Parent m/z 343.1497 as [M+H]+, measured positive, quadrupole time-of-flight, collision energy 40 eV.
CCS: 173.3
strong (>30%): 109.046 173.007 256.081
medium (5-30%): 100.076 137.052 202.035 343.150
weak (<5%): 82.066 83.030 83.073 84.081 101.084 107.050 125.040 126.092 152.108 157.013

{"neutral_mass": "342.1413", "precursor_ion": "C16H24FN2O3S+", "fragments": "256.081 C12H15FNO2S+, 173.007 C7H6FO2S+, 109.046 C7H6F+", "neutral_losses": "C4H9NO (morpholine) to 256.081", "diagnostic_ions": "109.046 = fluorobenzyl, 100.076 = methylene-morpholinium", "formula": "C16H23FN2O3S", "rdbe": "6", "groups": "tertiary amine; sulfonamide; benzene ring; morpholine; pyrrolidine; aryl fluoride", "name": "4-{[1-(2-fluoro-5-methylbenzenesulfonyl)pyrrolidin-2-yl]methyl}morpholine", "smiles": "Cc1ccc(F)c(S(=O)(=O)N2CCCC2CN2CCOCC2)c1"}
